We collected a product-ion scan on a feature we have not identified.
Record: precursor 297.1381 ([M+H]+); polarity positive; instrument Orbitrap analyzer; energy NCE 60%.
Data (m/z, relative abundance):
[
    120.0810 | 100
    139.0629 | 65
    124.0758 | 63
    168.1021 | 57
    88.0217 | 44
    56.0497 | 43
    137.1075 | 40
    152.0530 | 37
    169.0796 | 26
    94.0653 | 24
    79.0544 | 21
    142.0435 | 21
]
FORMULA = C13H20N4O2S
SMILES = CCc1nsc(N2CCC3(CC2)CC(O)CNC3=O)n1
